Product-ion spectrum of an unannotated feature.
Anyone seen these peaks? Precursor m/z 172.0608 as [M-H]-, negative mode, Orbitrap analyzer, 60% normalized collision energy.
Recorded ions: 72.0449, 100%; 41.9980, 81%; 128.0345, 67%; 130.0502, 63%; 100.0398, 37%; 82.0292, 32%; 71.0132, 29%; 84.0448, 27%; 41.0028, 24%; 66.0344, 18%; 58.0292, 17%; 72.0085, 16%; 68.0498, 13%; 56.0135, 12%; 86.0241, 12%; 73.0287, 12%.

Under [M-H]-, neutral M equals 172.0608 + 1.0073 = 173.0681 Da.
Formula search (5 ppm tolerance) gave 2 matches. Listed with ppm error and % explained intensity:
C8H12FNS +3.6 ppm, 5%
C7H11NO4 -4.2 ppm, 100%
C8H12FNS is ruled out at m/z 72.0449, a fragment that C7H11NO4 explains as C3H6NO-.
Formula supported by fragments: C7H11NO4, -4.2 ppm, RDBE 3.
Peak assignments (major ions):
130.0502 C5H8NO3-, loss of ketene (C2H2O)
128.0345 C5H6NO3-, loss of C2H4O
100.0398 C4H6NO2-, loss of C3H4O2
84.0448 C4H6NO-, loss of C3H4O3
82.0292 C4H4NO-, loss of C3H6O3
72.0449 C3H6NO-, loss of C4H4O3
71.0132 C3H3O2-, loss of C4H7NO2
41.9980 CNO-, loss of C6H10O3; cyanate
41.0028 C2HO-, loss of C5H9NO3
Fragment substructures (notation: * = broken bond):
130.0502 *N1CC(O)CC1C(=O)O
128.0345 *N1CC(O)CC1C(=O)O
100.0398 *C(O)CN(*)C(C)=O
84.0448 *C1CC(O)CN1*
Which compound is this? Oxaceprol, C7H11NO4, SMILES CC(=O)N1CC(O)CC1C(=O)O.
Compound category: Organic acids and derivatives > Carboxylic acids and derivatives > Amino acids, peptides, and analogues
